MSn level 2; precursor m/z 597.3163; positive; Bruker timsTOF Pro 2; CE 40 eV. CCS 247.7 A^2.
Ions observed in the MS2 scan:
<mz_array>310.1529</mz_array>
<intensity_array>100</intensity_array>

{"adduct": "[2M+Na]+", "formula": "C16H21N3O2", "precursor_ion": "C32H42N6NaO4+"}
